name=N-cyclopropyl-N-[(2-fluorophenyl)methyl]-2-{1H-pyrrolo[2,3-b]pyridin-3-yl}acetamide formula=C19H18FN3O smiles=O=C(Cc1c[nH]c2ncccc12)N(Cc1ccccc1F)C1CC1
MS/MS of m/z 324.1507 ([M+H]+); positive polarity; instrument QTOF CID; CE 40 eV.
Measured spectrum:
Dominant (30-100%)	131.061 132.069 159.056 [C9H7N2O+]
Intermediate (5-30%)	324.151 [C19H19FN3O+] 109.046 [C7H6F+]
Minor (0-5%)	145.078 104.050
Collision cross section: 178.9
